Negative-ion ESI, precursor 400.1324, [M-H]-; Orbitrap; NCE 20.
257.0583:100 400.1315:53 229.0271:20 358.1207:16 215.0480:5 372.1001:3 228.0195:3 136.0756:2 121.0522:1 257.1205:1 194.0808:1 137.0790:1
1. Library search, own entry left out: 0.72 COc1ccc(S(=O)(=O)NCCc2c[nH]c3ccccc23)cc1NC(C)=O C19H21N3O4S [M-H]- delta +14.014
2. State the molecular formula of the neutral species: C20H23N3O4S
3. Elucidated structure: CCOc1ccc(NC(C)=O)cc1S(=O)(=O)NCCc1c[nH]c2ccccc12
